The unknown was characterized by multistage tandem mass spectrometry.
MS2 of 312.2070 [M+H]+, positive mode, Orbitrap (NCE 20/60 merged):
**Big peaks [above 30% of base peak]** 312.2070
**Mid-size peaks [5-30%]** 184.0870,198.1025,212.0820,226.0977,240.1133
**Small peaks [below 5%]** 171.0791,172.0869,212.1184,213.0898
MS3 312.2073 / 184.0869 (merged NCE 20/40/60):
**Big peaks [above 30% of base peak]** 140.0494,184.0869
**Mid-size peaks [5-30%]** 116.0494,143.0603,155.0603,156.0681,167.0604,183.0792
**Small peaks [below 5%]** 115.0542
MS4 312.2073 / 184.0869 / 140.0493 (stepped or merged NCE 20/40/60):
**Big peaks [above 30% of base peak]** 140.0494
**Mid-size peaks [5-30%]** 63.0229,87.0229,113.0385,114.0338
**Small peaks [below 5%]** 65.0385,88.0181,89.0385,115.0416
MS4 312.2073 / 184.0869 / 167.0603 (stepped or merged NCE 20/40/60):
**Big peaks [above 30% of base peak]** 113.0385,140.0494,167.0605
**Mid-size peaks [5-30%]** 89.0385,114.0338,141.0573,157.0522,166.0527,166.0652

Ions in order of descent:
C19H26N3O+, minus C8H16O gives C11H10N3+, minus CH4N2 gives C10H6N+
C19H26N3O+, minus C8H16O gives C11H10N3+, minus H3N gives C11H7N2+
Q: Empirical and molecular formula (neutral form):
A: C19H25N3O
Q: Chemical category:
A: 3-pyridinecarbonitriles
Q: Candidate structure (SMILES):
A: CCCCCc1nc(N)c(C#N)c(-c2ccco2)c1CCCC
